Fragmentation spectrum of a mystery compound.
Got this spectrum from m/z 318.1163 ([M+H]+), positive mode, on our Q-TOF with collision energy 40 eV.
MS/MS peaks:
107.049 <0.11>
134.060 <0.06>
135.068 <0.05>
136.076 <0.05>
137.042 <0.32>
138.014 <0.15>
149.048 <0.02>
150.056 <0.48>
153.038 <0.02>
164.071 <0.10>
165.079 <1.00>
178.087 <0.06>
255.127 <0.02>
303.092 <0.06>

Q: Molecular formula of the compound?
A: C17H19NO3S
Q: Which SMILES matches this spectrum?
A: COc1ccc2c(c1)N(Cc1ccc(S(C)=O)cc1)CCO2
